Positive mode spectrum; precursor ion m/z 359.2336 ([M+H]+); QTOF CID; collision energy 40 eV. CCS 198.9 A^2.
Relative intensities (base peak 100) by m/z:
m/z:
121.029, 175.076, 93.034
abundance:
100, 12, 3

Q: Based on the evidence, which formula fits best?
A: C21H30N2O3
Q: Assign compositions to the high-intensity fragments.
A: 175.076 C11H11O2+; 121.029 C7H5O2+; 93.034 C6H5O+
Q: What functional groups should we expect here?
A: amide; tertiary amine; benzene ring; piperazine
Q: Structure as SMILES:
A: CC1CN(C2CCOCC2)CCN1C(=O)c1ccc(OCC2CC2)cc1
